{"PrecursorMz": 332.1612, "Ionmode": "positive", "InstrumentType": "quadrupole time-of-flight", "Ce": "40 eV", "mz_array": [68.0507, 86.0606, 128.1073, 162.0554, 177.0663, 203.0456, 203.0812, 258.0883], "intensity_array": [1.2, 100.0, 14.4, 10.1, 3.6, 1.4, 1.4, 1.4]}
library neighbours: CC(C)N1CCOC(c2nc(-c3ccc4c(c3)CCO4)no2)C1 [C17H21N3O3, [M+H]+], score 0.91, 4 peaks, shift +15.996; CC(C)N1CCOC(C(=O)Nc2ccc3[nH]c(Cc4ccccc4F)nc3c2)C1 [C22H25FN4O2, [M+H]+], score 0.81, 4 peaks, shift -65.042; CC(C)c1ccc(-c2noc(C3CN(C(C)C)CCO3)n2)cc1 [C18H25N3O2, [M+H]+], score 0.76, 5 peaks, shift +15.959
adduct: [M+H]+
candidate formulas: C10H27ClN5O3P (-0.2 ppm), C17H21N3O4 (+2.2 ppm), C9H25N5O6S (+4.1 ppm), C12H21F4N3O3 (+6.1 ppm), C12H27FNO6P (-6.3 ppm); 44 CHNOPSFCl formulas within 10 ppm
formula: C17H21N3O4
precursor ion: C17H22N3O4+
smiles: COC(=O)c1ccc(-c2noc(C3CN(C(C)C)CCO3)n2)cc1
